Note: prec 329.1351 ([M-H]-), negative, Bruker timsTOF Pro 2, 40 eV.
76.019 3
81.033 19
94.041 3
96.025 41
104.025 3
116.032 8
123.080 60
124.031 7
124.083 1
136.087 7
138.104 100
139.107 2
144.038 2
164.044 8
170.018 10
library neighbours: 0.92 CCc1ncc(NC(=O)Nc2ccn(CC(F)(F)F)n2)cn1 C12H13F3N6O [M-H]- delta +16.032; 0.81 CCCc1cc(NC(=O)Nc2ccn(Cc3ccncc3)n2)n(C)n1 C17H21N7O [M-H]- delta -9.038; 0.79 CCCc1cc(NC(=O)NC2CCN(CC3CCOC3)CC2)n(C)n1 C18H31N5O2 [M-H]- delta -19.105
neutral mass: 330.1416
candidate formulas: C12H24F2N2O4S (-0.3 ppm), C9H23ClN6O5 (+1.6 ppm), C13H17F3N6O (+2.4 ppm), C14H26Cl2F2N2 (-5.3 ppm); 57 CHNOPSFCl formulas within 10 ppm
formula: C13H17F3N6O
fragments: 170.018 C6H2F2N3O-, 164.044 C5H5F3N3-, 138.104 C7H12N3-, 124.031 C5H3FN3-, 116.032 C5H4F2N-
smiles: CCCc1cc(NC(=O)Nc2ccn(CC(F)(F)F)n2)n(C)n1
